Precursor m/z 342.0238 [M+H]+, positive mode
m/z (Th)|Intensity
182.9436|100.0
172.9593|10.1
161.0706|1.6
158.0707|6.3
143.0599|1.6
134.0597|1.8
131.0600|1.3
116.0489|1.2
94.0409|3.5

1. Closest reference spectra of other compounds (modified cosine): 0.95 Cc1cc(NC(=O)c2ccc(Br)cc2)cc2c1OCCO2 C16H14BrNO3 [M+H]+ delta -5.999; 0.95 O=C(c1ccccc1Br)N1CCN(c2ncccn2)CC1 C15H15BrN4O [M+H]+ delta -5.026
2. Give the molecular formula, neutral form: C16H12BrN3O
3. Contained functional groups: amide, benzene ring, pyrazole, aryl bromide
4. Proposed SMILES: O=C(Nc1ccc(-c2ccn[nH]2)cc1)c1ccc(Br)cc1
5. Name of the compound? 4-bromo-N-[4-(1H-pyrazol-3-yl)phenyl]benzamide
6. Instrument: Orbitrap ID-X
7. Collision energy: 60% (normalized)
